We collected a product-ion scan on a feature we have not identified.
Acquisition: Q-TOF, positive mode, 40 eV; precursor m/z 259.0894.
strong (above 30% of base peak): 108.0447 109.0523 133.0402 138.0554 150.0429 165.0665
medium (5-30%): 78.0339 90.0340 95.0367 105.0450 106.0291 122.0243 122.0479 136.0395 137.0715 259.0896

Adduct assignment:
[M+H]+
What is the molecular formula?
C11H12F2N2O3
Output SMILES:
COc1ccc(C(=O)N2CC(O)(C(F)F)C2)cn1
